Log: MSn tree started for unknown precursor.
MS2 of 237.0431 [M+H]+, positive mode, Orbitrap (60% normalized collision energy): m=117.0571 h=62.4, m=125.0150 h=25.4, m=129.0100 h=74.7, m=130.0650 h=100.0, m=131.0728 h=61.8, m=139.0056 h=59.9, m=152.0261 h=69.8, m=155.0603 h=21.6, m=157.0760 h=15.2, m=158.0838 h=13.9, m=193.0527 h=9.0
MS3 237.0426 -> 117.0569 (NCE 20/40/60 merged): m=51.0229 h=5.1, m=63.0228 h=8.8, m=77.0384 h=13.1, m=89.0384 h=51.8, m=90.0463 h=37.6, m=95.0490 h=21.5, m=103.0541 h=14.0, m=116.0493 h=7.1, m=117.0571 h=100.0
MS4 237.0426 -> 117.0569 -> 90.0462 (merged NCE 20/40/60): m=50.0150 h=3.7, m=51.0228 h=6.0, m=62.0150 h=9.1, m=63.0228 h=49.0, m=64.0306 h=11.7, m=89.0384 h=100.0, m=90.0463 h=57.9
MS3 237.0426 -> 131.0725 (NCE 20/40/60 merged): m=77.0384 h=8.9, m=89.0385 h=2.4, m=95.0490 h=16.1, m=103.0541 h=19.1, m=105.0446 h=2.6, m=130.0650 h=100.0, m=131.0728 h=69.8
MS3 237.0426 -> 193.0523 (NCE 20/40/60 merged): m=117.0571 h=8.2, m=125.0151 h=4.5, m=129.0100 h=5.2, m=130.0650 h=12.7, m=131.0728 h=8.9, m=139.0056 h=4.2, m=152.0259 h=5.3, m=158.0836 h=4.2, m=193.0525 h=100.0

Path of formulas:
C11H10ClN2O2+ -(CO2)-> C10H10ClN2+
Formula:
C11H9ClN2O2
Deduced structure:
Cc1c(C(=O)O)cnn1-c1cccc(Cl)c1
